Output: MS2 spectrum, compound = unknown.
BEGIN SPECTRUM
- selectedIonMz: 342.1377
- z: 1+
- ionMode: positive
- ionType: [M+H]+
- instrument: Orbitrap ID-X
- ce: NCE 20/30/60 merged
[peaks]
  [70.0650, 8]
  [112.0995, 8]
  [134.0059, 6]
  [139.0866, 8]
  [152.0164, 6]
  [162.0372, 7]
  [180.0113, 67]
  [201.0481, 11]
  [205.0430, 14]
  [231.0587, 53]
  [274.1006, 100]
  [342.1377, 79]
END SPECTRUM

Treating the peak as [M+H]+ leaves a neutral of 342.1377 - 1.0073 = 341.1304 Da.
Accurate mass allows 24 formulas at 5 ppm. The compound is C17H19N5OS (-1.8 ppm, 11 rings plus double bonds).
Here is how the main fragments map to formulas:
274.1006 C14H16N3OS+, loss of C3H4N2
231.0587 C12H11N2OS+, loss of C5H9N3
205.0430 C10H9N2OS+, loss of C7H11N3
201.0481 C11H9N2S+, loss of C6H11N3O
70.0650 C4H8N+, loss of C13H12N4OS
What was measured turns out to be O=C(c1nc2ccccc2s1)N1CCN(CCn2cccn2)CC1, i.e. C17H19N5OS.
